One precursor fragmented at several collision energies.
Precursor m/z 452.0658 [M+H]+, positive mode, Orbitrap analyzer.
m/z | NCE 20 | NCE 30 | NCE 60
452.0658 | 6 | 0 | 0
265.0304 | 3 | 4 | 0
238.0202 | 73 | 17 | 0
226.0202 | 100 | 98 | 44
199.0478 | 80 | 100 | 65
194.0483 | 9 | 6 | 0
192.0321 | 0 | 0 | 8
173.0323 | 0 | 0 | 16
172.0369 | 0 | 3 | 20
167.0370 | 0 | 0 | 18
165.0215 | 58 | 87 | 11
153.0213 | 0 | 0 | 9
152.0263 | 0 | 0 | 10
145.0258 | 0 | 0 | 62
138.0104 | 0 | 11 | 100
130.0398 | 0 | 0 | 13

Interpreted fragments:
238.0202 C10H9ClN3S+; 226.0202 C9H9ClN3S+; 145.0258 C7H4F3+; 130.0398 C7H4N3+
Formula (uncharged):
C18H13ClF3N7S
Give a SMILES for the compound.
C(F)(F)(F)c1ccc(-n2nnnc2CSc2nnc(-c3ccccc3Cl)n2C)cc1
